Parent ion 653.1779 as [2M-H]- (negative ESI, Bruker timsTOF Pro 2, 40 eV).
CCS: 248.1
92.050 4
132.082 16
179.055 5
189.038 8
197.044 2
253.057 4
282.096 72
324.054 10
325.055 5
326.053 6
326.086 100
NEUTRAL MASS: 327.0929
FORMULA: C18H17NO3S
GROUPS: carboxylic acid, amide, benzene ring
SMILES: Cc1ccc(C(=O)N2CC(C(=O)O)C2)c(Sc2ccccc2)c1
